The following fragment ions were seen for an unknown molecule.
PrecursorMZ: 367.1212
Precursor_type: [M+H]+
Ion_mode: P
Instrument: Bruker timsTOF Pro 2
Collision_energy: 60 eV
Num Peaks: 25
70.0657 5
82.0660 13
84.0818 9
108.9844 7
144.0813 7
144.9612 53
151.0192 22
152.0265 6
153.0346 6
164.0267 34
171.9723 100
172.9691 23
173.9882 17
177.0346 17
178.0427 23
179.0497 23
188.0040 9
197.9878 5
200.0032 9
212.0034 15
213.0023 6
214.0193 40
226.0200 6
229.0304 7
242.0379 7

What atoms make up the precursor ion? C16H21Cl2N6+. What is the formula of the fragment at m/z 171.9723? C7H4Cl2N+. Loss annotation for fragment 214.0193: C6H11N5. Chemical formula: C16H20Cl2N6. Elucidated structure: Clc1ccc(N2CCCN(Cc3nnnn3C3CC3)CC2)cc1Cl.
